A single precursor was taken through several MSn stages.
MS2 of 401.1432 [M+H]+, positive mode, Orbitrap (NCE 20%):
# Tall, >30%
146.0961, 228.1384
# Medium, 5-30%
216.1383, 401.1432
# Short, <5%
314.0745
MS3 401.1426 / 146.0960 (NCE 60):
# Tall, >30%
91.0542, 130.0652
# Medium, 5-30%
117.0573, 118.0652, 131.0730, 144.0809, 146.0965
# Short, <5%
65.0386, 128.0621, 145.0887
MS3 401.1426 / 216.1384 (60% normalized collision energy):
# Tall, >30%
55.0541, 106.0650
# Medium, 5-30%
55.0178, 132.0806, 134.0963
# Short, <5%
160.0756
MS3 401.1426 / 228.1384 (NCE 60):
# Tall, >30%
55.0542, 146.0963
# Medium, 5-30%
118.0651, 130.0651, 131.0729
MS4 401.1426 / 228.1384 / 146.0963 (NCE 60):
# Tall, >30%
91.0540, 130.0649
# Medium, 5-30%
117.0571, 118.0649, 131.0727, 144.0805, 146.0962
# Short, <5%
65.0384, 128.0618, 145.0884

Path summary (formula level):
C22H23ClFN2O2+, minus C12H11ClFNO2 gives C10H12N+
C22H23ClFN2O2+, minus C8H5ClFNO gives C14H18NO+
C22H23ClFN2O2+, minus C7H5ClFNO gives C15H18NO+, minus C5H6O gives C10H12N+
1. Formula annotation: C22H22ClFN2O2
2. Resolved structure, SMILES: O=C(NCc1ccc2c(c1)CCCN2C(=O)C1CCC1)c1cc(F)ccc1Cl
3. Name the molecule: 2-CHLORO-N-[(1-CYCLOBUTANECARBONYL-1,2,3,4-TETRAHYDROQUINOLIN-6-YL)METHYL]-5-FLUOROBENZAMIDE
